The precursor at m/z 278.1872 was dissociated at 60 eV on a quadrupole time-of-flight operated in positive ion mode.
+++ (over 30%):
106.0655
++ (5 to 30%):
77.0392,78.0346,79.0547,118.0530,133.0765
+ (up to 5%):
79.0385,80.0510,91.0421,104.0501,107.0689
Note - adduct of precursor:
[M+H]+
Mass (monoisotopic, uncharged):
277.1790
The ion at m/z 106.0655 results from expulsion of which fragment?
C8H16N2O2
Elemental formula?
C15H23N3O2
Which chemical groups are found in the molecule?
amide; tertiary amine; pyridine; morpholine
Compound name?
3-ethyl-N-[2-(morpholin-4-yl)propyl]pyridine-2-carboxamide
Output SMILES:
CCc1cccnc1C(=O)NCC(C)N1CCOCC1
